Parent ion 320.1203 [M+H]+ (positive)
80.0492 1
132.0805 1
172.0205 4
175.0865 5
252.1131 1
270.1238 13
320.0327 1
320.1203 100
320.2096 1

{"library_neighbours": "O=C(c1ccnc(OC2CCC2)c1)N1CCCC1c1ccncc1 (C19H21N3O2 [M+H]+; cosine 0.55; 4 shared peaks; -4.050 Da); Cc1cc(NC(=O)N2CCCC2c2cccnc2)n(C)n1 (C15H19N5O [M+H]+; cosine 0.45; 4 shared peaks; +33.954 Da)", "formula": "C16H15F2N3O2", "precursor_ion": "C16H16F2N3O2+", "groups": "amide, pyridine, pyrrolidine", "smiles": "O=C(c1ccc(OC(F)F)nc1)N1CCCC1c1ccncc1", "instrument": "Orbitrap ID-X", "collision_energy": "20% (normalized)"}
